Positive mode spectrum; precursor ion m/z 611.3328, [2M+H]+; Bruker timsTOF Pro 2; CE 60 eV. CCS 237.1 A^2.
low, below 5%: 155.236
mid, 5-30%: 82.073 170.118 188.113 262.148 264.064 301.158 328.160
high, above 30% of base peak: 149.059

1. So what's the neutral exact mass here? 305.1627
2. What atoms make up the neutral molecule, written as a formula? C17H23NO4
3. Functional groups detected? amide; methoxy; benzene ring
4. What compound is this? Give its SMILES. C1CCCC1(CNC(=O)COC)c1ccc2c(c1)OCCO2
5. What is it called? N-{[1-(2,3-dihydro-1,4-benzodioxin-6-yl)cyclopentyl]methyl}-2-methoxyacetamide
